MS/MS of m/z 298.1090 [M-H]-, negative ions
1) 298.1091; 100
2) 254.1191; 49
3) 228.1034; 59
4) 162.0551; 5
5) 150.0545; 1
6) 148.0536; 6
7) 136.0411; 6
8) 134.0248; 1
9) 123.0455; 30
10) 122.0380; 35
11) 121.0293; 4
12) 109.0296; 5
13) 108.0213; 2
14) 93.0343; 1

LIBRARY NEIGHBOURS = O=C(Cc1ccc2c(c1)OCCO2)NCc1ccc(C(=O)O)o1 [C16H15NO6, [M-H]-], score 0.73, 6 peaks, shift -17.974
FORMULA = C17H17NO4
PRECURSOR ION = C17H16NO4-
FRAGMENTS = 254.1191 C16H16NO2-, 228.1034 C14H14NO2-, 162.0551 C9H8NO2-, 148.0536 C9H8O2-, 136.0411 C7H6NO2-, 123.0455 C7H7O2-, 122.0380 C7H6O2-, 109.0296 C6H5O2-
NEUTRAL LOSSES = CO2 (carbon dioxide) to 254.1191
SMILES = O=C(O)c1ccc(CNCc2cccc3c2OCCO3)cc1
INSTRUMENT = Bruker timsTOF Pro 2
COLLISION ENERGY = 20/40/60 eV combined
CCS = 171.3
